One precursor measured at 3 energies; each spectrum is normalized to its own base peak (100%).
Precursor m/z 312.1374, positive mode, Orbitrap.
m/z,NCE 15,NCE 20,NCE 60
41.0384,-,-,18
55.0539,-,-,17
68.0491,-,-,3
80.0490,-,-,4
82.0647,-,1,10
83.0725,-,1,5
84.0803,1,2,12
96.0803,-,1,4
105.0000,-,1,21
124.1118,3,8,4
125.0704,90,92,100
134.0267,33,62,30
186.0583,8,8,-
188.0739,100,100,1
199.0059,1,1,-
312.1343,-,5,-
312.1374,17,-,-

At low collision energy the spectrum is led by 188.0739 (C8H14NO2S+); at high energy, 125.0704 (C6H9N2O+) takes over.
- What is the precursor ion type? [M+H]+
- Elemental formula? C14H21N3O3S
- Structure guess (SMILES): CCc1cnc(OC2CCN(S(=O)(=O)C3CC3)CC2)nc1
